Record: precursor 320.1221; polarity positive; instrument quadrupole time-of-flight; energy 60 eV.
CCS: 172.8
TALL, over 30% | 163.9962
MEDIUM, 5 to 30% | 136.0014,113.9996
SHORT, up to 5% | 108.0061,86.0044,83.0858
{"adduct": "[M+H]+", "formula": "C13H16F3N3O3", "smiles": "O=C(CNC(=O)c1ncoc1C(F)(F)F)NC1CCCCC1"}
